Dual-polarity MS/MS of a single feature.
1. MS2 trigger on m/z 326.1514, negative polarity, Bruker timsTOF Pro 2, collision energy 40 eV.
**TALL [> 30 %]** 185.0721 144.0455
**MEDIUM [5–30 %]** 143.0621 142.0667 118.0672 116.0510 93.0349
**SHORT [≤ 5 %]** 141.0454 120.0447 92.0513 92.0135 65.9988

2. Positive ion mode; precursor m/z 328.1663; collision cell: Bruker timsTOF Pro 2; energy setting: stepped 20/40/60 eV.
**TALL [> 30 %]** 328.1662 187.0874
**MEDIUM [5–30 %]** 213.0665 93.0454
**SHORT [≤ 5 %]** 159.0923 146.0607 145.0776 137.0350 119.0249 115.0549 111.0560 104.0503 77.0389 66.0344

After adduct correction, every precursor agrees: 327.1587 from 326.1514 as [M-H]-; 327.1590 from 328.1663 as [M+H]+.
FORMULA: C18H21N3O3
FRAGMENTS: from the [M-H]- precursor, 185.0721 C11H9N2O-, 142.0667 C10H8N-, 93.0349 C6H5O-, 92.0513 C6H6N-, 65.9988 C3NO-
SMILES: C1CC(NC(=O)Nc2ccnc(Oc3ccccc3)c2)CCC1O
NAME: 1-(2-phenoxypyridin-4-yl)-3-[(1r,4r)-4-hydroxycyclohexyl]urea
